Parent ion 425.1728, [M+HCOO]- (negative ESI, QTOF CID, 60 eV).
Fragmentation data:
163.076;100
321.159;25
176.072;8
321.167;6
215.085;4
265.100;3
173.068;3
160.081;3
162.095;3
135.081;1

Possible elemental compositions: C19H31ClF2OS (-1.6 ppm), C22H24N2O4 (+2.6 ppm), C12H22F2N8O4 (+3.7 ppm), C19H28N2O4S (-6.3 ppm), C12H26Cl2N10 (+7.1 ppm); 82 CHNOPSFCl formulas within 10 ppm
Determine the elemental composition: C22H24N2O4
Fragment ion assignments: 321.159 C20H21N2O2-; 265.100 C16H13N2O2-; 176.072 C10H10NO2-; 163.076 C10H11O2-
Groups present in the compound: amide; lactam; benzene ring
Which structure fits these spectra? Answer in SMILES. CC1(C)Cc2cccc(OCC(=O)Nc3ccc4c(c3)CCCC(=O)N4)c2O1
